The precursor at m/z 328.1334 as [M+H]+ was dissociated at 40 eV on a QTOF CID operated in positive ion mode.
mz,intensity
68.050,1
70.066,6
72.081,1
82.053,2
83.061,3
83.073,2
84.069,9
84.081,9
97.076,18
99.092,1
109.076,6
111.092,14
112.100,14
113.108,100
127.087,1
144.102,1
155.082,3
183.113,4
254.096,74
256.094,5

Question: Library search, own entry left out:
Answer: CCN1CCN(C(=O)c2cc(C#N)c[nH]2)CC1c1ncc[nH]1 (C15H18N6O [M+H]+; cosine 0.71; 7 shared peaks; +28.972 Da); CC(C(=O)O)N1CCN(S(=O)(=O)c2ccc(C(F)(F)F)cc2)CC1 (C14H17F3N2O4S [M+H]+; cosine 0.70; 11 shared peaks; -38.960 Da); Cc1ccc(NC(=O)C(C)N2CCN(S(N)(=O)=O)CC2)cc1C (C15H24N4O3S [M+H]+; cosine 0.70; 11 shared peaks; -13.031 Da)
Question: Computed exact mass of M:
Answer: 327.1253
Question: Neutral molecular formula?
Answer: C14H21N3O4S
Question: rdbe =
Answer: 6
Question: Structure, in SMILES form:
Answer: O=S(=O)(c1cccnc1)N1CCN(C(C)C(=O)OCC)CC1
